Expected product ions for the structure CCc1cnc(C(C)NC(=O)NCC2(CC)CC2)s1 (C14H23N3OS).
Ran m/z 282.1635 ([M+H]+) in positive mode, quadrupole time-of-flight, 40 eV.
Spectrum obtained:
87.0262 (7), 125.0300 (8, C6H7NS+), 140.0535 (100, C7H10NS+)
CCS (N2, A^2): 170.2
